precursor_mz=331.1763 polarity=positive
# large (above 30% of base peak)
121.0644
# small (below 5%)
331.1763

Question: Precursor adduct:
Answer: [M+H]+
Question: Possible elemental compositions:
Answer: C13H27FO8 (+0.1 ppm), C17H22N4O3 (-0.5 ppm), C11H23N8O2P (+2.6 ppm), C17H25ClF2N2 (+4.8 ppm); 21 CHNOPSFCl formulas within 5 ppm
Question: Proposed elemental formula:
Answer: C17H22N4O3
Question: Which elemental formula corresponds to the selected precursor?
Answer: C17H23N4O3+
Question: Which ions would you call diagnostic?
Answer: 121.0644 = methoxybenzyl
Question: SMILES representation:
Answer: COc1ccc(Cn2ccc(NC(=O)N3CCOC(C)C3)n2)cc1
Question: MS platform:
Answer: Orbitrap ID-X
Question: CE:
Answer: NCE 20%
